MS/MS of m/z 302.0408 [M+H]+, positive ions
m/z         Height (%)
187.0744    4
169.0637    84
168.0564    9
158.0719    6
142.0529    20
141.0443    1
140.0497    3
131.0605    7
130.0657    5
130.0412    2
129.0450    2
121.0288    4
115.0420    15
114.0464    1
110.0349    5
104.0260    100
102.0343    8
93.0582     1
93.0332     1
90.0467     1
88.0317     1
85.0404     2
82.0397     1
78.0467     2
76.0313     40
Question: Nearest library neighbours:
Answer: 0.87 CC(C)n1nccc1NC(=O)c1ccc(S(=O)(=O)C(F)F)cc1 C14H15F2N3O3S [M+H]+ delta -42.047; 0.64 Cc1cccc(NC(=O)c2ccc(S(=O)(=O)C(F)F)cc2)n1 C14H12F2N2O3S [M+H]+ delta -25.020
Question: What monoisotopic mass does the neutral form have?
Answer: 301.0333
Question: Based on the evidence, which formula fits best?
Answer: C11H9F2N3O3S
Question: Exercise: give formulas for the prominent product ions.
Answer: 187.0744 C10H9N3O+, 169.0637 C10H7N3+, 110.0349 C4H4N3O+, 102.0343 C7H4N+
Question: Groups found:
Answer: amide; sulfone; benzene ring; pyrazole
Question: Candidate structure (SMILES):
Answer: O=C(Nc1cc[nH]n1)c1ccc(S(=O)(=O)C(F)F)cc1
Question: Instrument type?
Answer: Bruker timsTOF Pro 2
Question: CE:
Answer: 60 eV
Question: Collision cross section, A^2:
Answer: 171.3
